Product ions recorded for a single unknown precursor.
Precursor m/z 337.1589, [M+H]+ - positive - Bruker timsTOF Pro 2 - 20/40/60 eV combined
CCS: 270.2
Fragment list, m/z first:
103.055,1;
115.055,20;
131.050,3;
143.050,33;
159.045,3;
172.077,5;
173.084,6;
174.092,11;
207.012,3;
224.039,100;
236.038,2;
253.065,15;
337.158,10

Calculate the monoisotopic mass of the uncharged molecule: 336.1508
Proposed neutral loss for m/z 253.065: C6H12
Neutral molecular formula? C17H24N2O3S
Which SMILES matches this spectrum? S(N)(=O)(=O)c1cc(C(=O)N2CC(C)(C)C2(C)C)cc2c1CCC2
